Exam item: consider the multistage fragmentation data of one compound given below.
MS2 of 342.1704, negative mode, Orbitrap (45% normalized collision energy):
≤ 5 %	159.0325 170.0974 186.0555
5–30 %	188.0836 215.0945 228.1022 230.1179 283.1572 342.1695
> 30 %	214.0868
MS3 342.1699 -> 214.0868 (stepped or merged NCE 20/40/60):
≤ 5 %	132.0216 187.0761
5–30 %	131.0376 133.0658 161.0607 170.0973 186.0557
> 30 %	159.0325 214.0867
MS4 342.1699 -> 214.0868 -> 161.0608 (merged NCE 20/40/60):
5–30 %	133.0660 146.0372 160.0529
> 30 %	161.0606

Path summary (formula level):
C20H24NO4- -(C7H12O2)-> C13H12NO2- -(C3H3N)-> C10H9O2-
How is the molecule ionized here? [M-H]-
Neutral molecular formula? C20H25NO4
What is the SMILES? COc1ccc(C2(C#N)CCC(C(=O)O)CC2)cc1OC1CCCC1
Any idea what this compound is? Cilomilast
